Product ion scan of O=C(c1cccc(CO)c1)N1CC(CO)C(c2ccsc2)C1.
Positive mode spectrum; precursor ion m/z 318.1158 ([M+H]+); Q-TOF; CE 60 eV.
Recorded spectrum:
large [above 30% of base peak]:
89.0387 [C7H5+]
medium [5-30%]:
77.0388 [C6H5+], 107.0495 [C7H7O+], 135.0444 [C8H7O2+]
small [below 5%]:
79.0539 [C6H7+], 91.0542 [C7H7+], 97.0111 [C5H5S+], 105.0337 [C7H5O+], 116.0491 [C8H6N+]
